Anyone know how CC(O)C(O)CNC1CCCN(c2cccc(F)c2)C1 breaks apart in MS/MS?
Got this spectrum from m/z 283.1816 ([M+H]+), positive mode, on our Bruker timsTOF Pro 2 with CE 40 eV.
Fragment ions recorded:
95.030 4
122.041 16
124.057 4
136.056 9
148.057 6
150.072 30
163.079 2
176.088 18
178.103 100
